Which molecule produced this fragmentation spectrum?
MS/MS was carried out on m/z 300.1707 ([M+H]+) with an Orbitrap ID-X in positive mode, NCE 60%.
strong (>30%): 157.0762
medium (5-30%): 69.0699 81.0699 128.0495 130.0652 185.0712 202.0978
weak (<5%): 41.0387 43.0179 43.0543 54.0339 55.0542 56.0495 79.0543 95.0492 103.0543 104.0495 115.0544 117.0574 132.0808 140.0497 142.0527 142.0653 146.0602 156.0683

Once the [M+H]+ adduct is accounted for, M = 300.1707 - 1.0073 = 299.1634 Da.
11 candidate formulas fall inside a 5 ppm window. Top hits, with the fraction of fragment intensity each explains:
C17H21N3O2 +0.2 ppm, 100%
C8H23FN7O2P -0.2 ppm, 93%
C10H21N9S -2.1 ppm, 31%
C17H21N3O2 accounts for the largest share of fragment intensity and is selected (+0.2 ppm, RDBE 9).
The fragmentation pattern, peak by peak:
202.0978 C11H12N3O+, loss of C6H10O
185.0712 C11H9N2O+, loss of C6H13NO
157.0762 C10H9N2+, loss of C7H13NO2
142.0653 C10H8N+, loss of C7H14N2O2
140.0497 C10H6N+, loss of C7H16N2O2
128.0495 C9H6N+, loss of C8H16N2O2
81.0699 C6H9+, loss of C11H13N3O2
69.0699 C5H9+, loss of C12H13N3O2
43.0179 C2H3O+, loss of C15H19N3O
Best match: CC1(NC(=O)Cc2cnn(-c3ccccc3)c2)CCOCC1 [C17H21N3O2]
